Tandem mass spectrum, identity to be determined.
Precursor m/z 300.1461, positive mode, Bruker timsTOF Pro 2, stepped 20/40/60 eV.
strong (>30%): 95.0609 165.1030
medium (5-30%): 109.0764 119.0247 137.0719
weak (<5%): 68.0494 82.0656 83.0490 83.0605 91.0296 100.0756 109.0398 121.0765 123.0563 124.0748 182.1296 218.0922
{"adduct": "[M+H]+", "neutral_mass": "299.1382", "precursor_ion": "C15H18N5O2+", "fragments": "165.1030 C9H13N2O+, 137.0719 C7H9N2O+, 119.0247 C6H3N2O+, 109.0764 C6H9N2+, 95.0609 C5H7N2+", "formula": "C15H17N5O2", "rdbe": "10", "groups": "amide, nitrile, pyrazole", "smiles": "c1c(C(=O)NC2CCCOC2c2cnn(C)c2)c[nH]c1C#N"}
